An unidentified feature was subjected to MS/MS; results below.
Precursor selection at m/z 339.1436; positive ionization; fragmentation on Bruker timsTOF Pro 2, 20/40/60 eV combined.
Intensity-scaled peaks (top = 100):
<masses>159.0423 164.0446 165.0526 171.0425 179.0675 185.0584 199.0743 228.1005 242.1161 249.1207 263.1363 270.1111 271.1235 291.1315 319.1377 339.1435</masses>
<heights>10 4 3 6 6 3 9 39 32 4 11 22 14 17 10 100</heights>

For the [M+H]+ case the neutral comes to 339.1436 - 1.0073 = 338.1363 Da.
Exam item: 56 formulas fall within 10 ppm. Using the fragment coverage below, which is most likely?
C11H15FN10O2 -0.1 ppm, 93%
C13H18F4N4O2 -0.8 ppm, 90%
C11H23N4O6P +2.4 ppm, 84%
C16H17F3N4O +2.6 ppm, 100%
Of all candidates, C16H17F3N4O explains the product ions best (+2.6 ppm, RDBE 9).
Consistent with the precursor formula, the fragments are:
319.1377 C16H17F2N4O+, loss of hydrogen fluoride (FH)
270.1111 C14H15F3NO+, loss of C2H3N3
242.1161 C13H15F3N+, loss of C3H3N3O
228.1005 C12H13F3N+, loss of C4H5N3O
199.0743 C11H10F3+, loss of C5H8N4O
185.0584 C10H8F3+, loss of C6H10N4O
171.0425 C9H6F3+, loss of C7H12N4O
159.0423 C8H6F3+, loss of C8H12N4O
Identified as 2-(1H-1,2,3-triazol-1-yl)-1-{4-[4-(trifluoromethyl)phenyl]piperidin-1-yl}ethan-1-one (C16H17F3N4O); SMILES: O=C(Cn1ccnn1)N1CCC(c2ccc(C(F)(F)F)cc2)CC1
